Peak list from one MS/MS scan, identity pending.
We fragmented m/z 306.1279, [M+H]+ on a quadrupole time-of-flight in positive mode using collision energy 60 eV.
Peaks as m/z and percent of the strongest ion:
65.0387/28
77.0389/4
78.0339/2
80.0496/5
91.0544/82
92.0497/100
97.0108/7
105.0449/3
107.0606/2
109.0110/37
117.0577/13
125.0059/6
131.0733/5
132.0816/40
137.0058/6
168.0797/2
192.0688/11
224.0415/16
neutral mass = 305.1198
fragments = 224.0415 C13H8N2S+, 117.0577 C8H7N+, 109.0110 C6H5S+, 92.0497 C6H6N+, 91.0544 C7H7+
diagnostic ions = 91.0544 = benzyl/tropylium; 77.0389 = phenyl
formula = C15H19N3O2S
smiles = CN(C)S(=O)(=O)c1ccccc1CNCc1ccccn1
name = N,N-dimethyl-2-({[(pyridin-2-yl)methyl]amino}methyl)benzene-1-sulfonamide
